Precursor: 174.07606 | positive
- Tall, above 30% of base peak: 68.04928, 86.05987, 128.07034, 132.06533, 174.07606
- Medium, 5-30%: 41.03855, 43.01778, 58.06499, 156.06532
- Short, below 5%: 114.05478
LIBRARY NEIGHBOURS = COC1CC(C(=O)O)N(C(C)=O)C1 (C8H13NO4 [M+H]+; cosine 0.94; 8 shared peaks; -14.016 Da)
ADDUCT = [M+H]+
NEUTRAL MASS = 173.0688
CANDIDATE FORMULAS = C7H11NO4 (-0.1 ppm)
FORMULA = C7H11NO4
NEUTRAL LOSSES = C2H2O (ketene) to 132.06533; CH2O2 (formic acid (or H2O + CO)) to 128.07034
CLASS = Organic acids and derivatives > Carboxylic acids and derivatives > Amino acids, peptides, and analogues
SMILES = CC(=O)N1CC(O)CC1C(=O)O
NAME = (2R,4S)-1-acetyl-4-hydroxypyrrolidine-2-carboxylic acid
INSTRUMENT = Orbitrap ID-X, MSn scans merged into one pseudo-MS2
COLLISION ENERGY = stepped or merged NCE 15/20/40/60
